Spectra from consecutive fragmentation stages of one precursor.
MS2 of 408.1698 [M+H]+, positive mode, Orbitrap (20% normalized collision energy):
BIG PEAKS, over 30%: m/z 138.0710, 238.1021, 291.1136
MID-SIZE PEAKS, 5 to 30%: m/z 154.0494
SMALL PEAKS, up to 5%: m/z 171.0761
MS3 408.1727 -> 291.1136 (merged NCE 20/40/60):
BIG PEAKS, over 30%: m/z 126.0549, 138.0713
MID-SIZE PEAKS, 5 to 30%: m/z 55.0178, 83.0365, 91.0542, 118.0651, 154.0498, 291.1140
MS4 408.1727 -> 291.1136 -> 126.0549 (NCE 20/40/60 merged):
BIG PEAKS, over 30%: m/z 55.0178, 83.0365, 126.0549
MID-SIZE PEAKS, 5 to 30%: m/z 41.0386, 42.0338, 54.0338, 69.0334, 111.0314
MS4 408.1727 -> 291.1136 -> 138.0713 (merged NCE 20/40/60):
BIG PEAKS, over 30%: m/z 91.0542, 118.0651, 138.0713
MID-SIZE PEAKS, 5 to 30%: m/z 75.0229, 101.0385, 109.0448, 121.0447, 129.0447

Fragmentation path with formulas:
C23H23FN3O3+ -(C8H7N)-> C15H16FN2O3+ -(C9H8FNO)-> C6H8NO2+
C23H23FN3O3+ -(C8H7N)-> C15H16FN2O3+ -(C7H7NO3)-> C8H9FN+
- State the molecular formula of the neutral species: C23H22FN3O3
- Give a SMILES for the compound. COc1cc(CCC(=O)NCC(c2ccc(F)cc2)c2c[nH]c3ccccc23)on1
- What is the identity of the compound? N-[2-(4-fluorophenyl)-2-(1H-indol-3-yl)ethyl]-3-(3-methoxy-1,2-oxazol-5-yl)propanamide
